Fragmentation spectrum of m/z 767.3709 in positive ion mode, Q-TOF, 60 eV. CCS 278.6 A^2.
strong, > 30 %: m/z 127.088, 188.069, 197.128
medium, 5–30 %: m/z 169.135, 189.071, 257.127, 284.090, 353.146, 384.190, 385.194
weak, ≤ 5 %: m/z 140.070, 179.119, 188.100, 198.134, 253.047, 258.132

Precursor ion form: [2M+H]+. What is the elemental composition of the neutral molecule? C19H24F3N3O2. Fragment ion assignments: 257.127 C13H16F3N2+; 197.128 C10H17N2O2+; 127.088 C6H11N2O+. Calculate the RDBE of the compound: 8. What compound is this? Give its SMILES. CC1CN(C(=O)C2CCC(=O)N(C)C2c2ccc(C(F)(F)F)cc2)CCN1.
